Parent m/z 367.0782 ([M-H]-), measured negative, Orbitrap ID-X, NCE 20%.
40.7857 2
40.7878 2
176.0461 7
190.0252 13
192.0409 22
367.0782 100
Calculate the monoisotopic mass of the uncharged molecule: 368.0869. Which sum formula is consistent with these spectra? C16H12N6O5. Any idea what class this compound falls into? Organoheterocyclic compounds > Benzimidazoles. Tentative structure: O=[N+]([O-])c1ccc2nc(COCc3nc4ccc([N+](=O)[O-])cc4[nH]3)[nH]c2c1.
